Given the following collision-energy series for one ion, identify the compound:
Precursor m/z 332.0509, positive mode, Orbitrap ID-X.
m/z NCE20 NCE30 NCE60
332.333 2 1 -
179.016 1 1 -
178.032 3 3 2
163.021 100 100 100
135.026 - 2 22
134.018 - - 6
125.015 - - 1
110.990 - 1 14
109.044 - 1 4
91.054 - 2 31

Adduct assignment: [M+H]+. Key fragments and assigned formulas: 163.021 C9H7OS+; 135.026 C8H7S+; 91.054 C7H7+. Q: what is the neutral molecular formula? C17H14ClNO2S. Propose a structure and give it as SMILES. O=C(Cc1ccccc1Cl)NCc1ccc(-c2cccs2)o1.
